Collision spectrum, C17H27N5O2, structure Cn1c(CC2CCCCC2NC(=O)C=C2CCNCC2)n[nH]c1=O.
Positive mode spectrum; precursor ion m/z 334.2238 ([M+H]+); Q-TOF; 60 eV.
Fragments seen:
67.055 (46)
77.039 (68)
79.055 (119)
80.050 (74)
81.058 (121)
81.070 (354)
94.065 (109)
95.050 (300)
96.081 (295)
112.051 (442)
113.059 (159)
114.067 (186)
124.077 (98)
126.067 (65)
194.130 (1000)
Ion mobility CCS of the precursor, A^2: 176.3
